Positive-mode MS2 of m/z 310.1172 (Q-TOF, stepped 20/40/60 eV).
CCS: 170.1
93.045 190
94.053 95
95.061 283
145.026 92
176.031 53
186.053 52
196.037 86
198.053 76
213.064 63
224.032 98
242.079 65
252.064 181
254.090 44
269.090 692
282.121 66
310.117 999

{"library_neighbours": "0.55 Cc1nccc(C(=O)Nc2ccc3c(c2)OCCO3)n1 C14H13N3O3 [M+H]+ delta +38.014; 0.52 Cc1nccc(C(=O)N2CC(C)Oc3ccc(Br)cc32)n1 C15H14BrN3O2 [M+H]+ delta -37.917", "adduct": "[M+H]+", "neutral_mass": "309.1089", "formula": "C15H14F3N3O", "fragments": "95.061 C5H7N2+, 94.053 C5H6N2+, 93.045 C5H5N2+", "groups": "amide, benzene ring, pyrimidine, trifluoromethyl", "smiles": "c1cc(C(F)(F)F)ccc1N(CC)C(=O)c1ccnc(C)n1", "name": "N-ethyl-2-methyl-N-[4-(trifluoromethyl)phenyl]pyrimidine-4-carboxamide"}
